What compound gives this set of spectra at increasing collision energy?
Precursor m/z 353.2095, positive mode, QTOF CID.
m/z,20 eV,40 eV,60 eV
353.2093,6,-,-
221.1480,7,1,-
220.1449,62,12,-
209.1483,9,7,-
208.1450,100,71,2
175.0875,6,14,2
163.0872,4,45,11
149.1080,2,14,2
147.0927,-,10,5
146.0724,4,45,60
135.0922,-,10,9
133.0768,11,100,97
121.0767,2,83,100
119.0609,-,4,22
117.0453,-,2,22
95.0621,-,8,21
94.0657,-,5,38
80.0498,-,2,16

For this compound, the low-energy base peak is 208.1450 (C11H18N3O+) and the high-energy base peak is 121.0767 (C7H9N2+).
Adduct	[M+H]+
Fragments	220.1449 C12H18N3O+; 208.1450 C11H18N3O+; 175.0875 C10H11N2O+; 163.0872 C9H11N2O+; 149.1080 C9H13N2+; 146.0724 C8H8N3+; 133.0768 C8H9N2+; 121.0767 C7H9N2+
Formula	C19H24N6O
Smiles	CCN1C(=O)CCC(CNc2nccc(C)c2C#N)C1c1cnn(C)c1
